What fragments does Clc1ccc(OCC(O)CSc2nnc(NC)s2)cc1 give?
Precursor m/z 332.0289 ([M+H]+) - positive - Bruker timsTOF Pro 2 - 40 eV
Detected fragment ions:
172.001	22	C5H6N3S2+
158.040	16
148.000	100	C3H6N3S2+
141.011	11	C7H6ClO+
139.032	23	C8H8Cl+
132.058	31
114.013	17	C3H4N3S+
111.000	10
103.055	42	C8H7+
89.017	15
84.056	12
74.006	37
Collision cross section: 165.3
